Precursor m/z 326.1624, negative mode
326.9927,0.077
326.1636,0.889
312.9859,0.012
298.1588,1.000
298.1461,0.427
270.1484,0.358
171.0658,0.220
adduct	[M-H]-
neutral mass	327.1695
formula	C17H21N5O2
fragments	298.1461 C16H18N4O2-
smiles	c1(-c2cccc(NC(=O)CC3CCC4(CCC4)CO3)c2)nnn[nH]1
name	2-{6-oxaspiro[3.5]nonan-7-yl}-N-[3-(1H-1,2,3,4-tetrazol-5-yl)phenyl]acetamide
instrument	Bruker timsTOF Pro 2
collision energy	20 eV
ccs	203.8
